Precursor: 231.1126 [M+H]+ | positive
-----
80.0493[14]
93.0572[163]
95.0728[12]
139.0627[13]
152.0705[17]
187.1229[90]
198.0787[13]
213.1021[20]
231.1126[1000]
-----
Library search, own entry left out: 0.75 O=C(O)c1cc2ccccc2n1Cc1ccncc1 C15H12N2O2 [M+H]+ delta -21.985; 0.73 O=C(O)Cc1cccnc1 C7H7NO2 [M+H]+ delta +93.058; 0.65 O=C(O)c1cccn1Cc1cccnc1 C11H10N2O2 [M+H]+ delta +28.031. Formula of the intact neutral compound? C13H14N2O2. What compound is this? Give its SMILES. c1cnccc1Cn1c(C)cc(C(=O)O)c1C. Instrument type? Orbitrap ID-X. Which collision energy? NCE 20.
